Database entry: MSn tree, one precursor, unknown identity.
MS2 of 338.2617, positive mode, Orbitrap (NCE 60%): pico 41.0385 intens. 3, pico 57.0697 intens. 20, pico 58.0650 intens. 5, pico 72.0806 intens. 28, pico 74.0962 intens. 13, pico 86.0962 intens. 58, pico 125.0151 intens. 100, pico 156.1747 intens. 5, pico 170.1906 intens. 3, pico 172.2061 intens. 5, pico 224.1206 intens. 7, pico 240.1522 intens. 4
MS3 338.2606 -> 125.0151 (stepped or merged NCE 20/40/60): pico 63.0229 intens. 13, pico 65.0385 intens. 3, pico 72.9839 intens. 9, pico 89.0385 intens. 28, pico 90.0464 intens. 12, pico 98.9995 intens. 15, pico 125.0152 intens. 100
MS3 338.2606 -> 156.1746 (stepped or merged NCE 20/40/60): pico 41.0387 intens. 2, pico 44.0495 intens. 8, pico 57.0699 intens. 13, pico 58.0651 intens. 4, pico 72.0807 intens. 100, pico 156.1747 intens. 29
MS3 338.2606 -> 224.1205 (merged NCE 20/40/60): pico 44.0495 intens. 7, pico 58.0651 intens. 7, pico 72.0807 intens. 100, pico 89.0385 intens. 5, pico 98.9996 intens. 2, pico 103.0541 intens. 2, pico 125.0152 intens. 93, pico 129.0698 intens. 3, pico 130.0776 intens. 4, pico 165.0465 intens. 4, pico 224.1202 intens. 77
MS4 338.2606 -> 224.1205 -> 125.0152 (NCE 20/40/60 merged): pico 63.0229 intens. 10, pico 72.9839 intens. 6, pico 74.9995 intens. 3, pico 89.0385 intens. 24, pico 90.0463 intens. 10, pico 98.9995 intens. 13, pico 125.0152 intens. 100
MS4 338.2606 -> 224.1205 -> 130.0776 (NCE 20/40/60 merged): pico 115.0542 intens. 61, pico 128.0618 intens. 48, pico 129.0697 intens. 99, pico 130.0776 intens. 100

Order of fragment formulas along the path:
C21H37ClN+ -(C14H31N)-> C7H6Cl+
C21H37ClN+ -(C11H15Cl)-> C10H22N+
C21H37ClN+ -(C8H18)-> C13H19ClN+ -(C6H13N)-> C7H6Cl+
C21H37ClN+ -(C8H18)-> C13H19ClN+ -(C3H9ClN)-> C10H10+
- Fragmented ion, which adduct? [M]+
- Identify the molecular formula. C21H37ClN+
- Superclass/class: Benzene and substituted derivatives / Phenylbutylamines
- Identified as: Clofilium
- Structure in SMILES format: CCCCCCC[N+](CC)(CC)CCCCc1ccc(Cl)cc1
